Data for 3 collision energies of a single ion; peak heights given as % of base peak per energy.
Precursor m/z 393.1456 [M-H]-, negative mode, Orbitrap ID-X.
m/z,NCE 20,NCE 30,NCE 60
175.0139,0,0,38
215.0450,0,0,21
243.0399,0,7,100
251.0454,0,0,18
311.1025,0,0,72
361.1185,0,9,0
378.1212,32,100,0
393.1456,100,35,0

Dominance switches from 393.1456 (C22H21N2O5-) to 243.0399 (C12H7N2O4-) across the collision energy range.
Question: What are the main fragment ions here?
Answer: 378.1212 C21H18N2O5-, 311.1025 C17H15N2O4-, 243.0399 C12H7N2O4-, 215.0450 C11H7N2O3-
Question: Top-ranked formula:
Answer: C22H22N2O5
Question: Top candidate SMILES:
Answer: c1cc(NC(=O)c2ccco2)cc(NC(=O)c2cccc(OCCC)c2)c1OC
